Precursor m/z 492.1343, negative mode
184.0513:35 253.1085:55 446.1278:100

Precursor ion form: [M+HCOO]-. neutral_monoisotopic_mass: 447.1365. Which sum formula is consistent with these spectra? C23H21N5O3S. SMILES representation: C1CN(C(=S)NCc2ccc3c(c2)OCO3)CCN1c1ncnc2c1oc1ccccc12. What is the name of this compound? Amuvatinib. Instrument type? Orbitrap ID-X, MSn scans merged into one pseudo-MS2. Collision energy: NCE 15/20/40/60 merged.
